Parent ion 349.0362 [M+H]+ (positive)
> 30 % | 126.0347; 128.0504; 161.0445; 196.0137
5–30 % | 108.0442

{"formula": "C14H9ClF4N2O2", "fragments": "196.0137 C7H6ClF3N+, 161.0445 C7H6F3N+, 128.0504 C6H7FNO+", "smiles": "O=C(Nc1ccc(Cl)c(C(F)(F)F)c1)Nc1ccc(O)cc1F", "instrument": "Orbitrap ID-X", "collision_energy": "NCE 45"}
